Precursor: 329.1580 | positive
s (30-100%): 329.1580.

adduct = [M+H]+
neutral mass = 328.1511
formula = C15H19F3N4O
rdbe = 7
groups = amide, pyrrolidine, pyrimidine, trifluoromethyl
smiles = Cc1cc(N2CC3CN(C(=O)CCC(F)(F)F)CC3C2)ncn1
instrument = Orbitrap ID-X
collision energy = NCE 20%
